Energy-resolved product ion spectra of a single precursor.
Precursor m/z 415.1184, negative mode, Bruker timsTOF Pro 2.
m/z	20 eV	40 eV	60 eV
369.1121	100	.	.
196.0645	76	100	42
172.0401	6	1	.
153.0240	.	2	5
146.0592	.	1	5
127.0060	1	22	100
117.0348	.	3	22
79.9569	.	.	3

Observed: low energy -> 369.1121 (C19H18ClN4O2-) base peak; high energy -> 127.0060 (C5H4ClN2-) base peak.
Adduct	[M+HCOO]-
Formula	C19H19ClN4O2
Smiles	O=C(NCc1cc2ccccc2o1)N1CCN(c2ccc(Cl)cn2)CC1
